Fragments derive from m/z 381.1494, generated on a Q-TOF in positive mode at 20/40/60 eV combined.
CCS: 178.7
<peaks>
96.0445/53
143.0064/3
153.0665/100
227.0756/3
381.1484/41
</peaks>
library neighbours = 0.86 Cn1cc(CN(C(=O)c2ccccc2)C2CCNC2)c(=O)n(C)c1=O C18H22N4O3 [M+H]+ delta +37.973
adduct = [M+H]+
neutral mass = 380.1415
candidate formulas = C21H23F3OS (-0.1 ppm), C18H22ClFN4O2 (+1.6 ppm), C17H22FN4O3P (+2.0 ppm), C11H19ClF2N10O (+5.6 ppm), C21H20F4O2 (+5.7 ppm); 118 CHNOPSFCl formulas within 10 ppm
formula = C18H22ClFN4O2
precursor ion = C18H23ClFN4O2+
smiles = Cn1cc(CN(Cc2ccc(F)cc2Cl)C2CCNC2)c(=O)n(C)c1=O
